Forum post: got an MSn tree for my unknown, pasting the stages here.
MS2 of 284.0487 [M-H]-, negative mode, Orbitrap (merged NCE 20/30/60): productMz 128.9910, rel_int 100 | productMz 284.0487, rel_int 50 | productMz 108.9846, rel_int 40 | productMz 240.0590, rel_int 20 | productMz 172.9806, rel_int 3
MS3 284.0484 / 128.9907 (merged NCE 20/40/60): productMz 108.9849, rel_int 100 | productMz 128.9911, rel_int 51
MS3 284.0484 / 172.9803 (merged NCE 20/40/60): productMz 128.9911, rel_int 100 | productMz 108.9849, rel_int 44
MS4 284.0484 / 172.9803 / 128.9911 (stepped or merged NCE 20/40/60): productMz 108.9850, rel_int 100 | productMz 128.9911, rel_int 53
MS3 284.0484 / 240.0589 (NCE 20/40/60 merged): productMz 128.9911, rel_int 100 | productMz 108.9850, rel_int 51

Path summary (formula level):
C13H12ClFNO3-, minus C7H9NO3 gives C6H3ClF-
C13H12ClFNO3-, minus CO2 gives C12H12ClFNO-
- Neutral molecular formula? C13H13ClFNO3
- Top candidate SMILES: c1(C(=O)N2CCC(C)(C(=O)O)C2)ccc(Cl)cc1F
